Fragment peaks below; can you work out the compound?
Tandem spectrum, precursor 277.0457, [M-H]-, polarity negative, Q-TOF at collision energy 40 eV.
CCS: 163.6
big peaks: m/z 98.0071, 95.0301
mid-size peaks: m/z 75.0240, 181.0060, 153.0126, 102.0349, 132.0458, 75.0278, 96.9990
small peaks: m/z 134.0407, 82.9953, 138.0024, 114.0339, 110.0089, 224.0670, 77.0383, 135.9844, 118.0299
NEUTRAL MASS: 278.0525
PRECURSOR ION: C13H10FN2O2S-
FORMULA: C13H11FN2O2S
SMILES: O=C(CNC(=O)c1ccccc1F)Nc1ccsc1
